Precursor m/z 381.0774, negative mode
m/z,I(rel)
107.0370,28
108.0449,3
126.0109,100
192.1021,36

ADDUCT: [M+Cl]-
CANDIDATE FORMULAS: C16H21ClF2N2S (-0.6 ppm), C13H24F2O4S2 (-1.2 ppm), C18H19ClN2O3 (-1.2 ppm), C17H11FN8 (-3.1 ppm), C10H16FN8O3P (+3.7 ppm); 42 CHNOPSFCl formulas within 5 ppm
FORMULA: C18H19ClN2O3
FRAGMENTS: 192.1021 C11H14NO2-
SMILES: O=C(Nc1ccc(Cl)cc1)Nc1cccc(OCC2CCCO2)c1
INSTRUMENT: Orbitrap ID-X
COLLISION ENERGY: NCE 60%
